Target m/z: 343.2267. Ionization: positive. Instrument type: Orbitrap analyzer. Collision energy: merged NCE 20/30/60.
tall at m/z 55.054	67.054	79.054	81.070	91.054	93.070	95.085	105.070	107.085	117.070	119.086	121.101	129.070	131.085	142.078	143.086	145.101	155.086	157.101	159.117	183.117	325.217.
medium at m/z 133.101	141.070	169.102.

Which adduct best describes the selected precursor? [M+H-H2O]+. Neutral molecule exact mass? 360.2301. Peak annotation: 159.117 C12H15+; 131.085 C10H11+; 121.101 C9H13+; 117.070 C9H9+; 105.070 C8H9+; 93.070 C7H9+; 91.054 C7H7+; 79.054 C6H7+. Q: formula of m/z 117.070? C9H9+. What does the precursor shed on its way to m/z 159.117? C10H16O3. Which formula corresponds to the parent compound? C22H32O4. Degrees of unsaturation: 7. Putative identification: Iloprost. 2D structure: CC#CCC(C)C(O)C=CC1C(O)CC2CC(=CCCCC(=O)O)CC21.
